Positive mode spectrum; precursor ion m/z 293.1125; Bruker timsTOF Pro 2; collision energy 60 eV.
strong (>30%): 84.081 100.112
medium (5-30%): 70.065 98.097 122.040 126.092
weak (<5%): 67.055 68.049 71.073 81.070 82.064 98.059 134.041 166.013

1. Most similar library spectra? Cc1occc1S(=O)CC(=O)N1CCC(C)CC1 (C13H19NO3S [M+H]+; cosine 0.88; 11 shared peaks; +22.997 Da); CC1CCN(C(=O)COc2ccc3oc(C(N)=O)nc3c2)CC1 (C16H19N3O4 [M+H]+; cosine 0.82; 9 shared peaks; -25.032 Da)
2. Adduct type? [M+H]+
3. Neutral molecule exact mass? 292.1046
4. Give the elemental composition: C15H17FN2OS
5. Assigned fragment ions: 100.112 C6H14N+; 98.097 C6H12N+; 84.081 C5H10N+
6. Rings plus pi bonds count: 8
7. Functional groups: amide; nitrile; thioether; benzene ring; piperidine; aryl fluoride
8. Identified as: 3-fluoro-4-{[2-(4-methylpiperidin-1-yl)-2-oxoethyl]sulfanyl}benzonitrile
9. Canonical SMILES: CC1CCN(C(=O)CSc2ccc(C#N)cc2F)CC1
